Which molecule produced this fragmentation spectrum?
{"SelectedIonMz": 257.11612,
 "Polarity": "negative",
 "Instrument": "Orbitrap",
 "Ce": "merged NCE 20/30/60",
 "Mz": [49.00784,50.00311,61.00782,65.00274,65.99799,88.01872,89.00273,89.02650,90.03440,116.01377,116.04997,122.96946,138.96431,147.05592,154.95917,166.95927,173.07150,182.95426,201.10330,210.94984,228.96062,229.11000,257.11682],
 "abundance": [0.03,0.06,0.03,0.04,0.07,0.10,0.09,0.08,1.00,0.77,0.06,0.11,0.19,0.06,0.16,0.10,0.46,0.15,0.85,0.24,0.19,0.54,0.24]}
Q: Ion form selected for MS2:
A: [M-H]-
Q: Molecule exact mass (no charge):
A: 258.1229
Q: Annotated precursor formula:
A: C12H13N6O-
Q: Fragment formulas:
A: 116.01377 C7H2NO-; 65.00274 C4HO-; 61.00782 C5H-; 50.00311 C3N-; 49.00784 C4H-
Q: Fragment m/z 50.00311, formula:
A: C3N-
Q: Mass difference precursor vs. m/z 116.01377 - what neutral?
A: C5H11N5
Q: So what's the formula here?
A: C12H14N6O
Q: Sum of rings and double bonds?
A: 9
Q: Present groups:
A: amide; pyridine
Q: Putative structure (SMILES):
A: C1CC(N(C)C(=O)c2ccc(-c3nn[nH]n3)cn2)C1
